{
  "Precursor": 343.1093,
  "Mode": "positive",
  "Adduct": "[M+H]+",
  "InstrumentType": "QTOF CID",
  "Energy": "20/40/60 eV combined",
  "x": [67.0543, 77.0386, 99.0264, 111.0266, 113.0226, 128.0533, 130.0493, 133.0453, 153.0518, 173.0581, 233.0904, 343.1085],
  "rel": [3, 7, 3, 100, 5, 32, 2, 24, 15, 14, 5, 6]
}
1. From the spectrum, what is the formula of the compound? C16H17F3N2OS
2. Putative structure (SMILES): c1csc(CCNC(=O)NC(C)c2cccc(C(F)(F)F)c2)c1
3. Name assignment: 3-[2-(thiophen-2-yl)ethyl]-1-{1-[3-(trifluoromethyl)phenyl]ethyl}urea
